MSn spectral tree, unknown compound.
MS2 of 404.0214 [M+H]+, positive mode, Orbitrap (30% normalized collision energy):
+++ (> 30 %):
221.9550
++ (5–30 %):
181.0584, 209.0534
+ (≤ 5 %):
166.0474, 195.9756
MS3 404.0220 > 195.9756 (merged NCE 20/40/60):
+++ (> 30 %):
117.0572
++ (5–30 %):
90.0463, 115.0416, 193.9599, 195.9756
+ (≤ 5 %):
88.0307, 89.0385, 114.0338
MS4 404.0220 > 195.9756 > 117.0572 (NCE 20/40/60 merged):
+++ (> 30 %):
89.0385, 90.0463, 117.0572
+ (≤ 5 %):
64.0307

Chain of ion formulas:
C15H14BrF3N3O2+ -(C7H7F3N2O2)-> C8H7BrN+ -(Br)-> C8H7N+
Provide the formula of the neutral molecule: C15H13BrF3N3O2. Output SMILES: O=C1C(NC(=O)c2[nH]c3ccccc3c2Br)CCN1CC(F)(F)F.
